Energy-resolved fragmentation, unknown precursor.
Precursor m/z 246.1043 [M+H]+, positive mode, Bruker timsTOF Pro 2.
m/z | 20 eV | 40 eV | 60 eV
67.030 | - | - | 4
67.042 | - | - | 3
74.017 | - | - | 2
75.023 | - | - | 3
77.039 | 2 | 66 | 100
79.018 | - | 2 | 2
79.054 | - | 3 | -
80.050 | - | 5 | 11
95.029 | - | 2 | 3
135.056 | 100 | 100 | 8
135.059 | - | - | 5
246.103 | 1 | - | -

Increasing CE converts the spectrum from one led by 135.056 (C7H7N2O+) to one led by 77.039 (C6H5+).
Propose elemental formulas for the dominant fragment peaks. 135.056 C7H7N2O+, 77.039 C6H5+. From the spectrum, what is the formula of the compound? C13H12FN3O. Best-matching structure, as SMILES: O=C(Nc1cccc(F)c1)c1cc(C2CC2)[nH]n1.
